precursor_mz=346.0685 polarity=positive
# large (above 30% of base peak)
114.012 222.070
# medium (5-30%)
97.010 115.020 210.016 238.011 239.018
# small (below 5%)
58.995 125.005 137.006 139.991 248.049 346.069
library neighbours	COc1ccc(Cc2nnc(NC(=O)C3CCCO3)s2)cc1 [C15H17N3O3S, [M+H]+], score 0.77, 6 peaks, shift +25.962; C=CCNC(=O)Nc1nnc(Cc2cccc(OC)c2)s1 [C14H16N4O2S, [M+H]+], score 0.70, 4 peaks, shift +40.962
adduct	[M+H]+
neutral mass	345.0606
formula	C16H15N3O2S2
fragments	222.070 C10H12N3OS+; 210.016 C8H8N3S2+; 114.012 C3H4N3S+
smiles	Cc1ccc(OCc2nnc(NC(=O)Cc3cccs3)s2)cc1
instrument	Orbitrap ID-X
collision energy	30% (normalized)
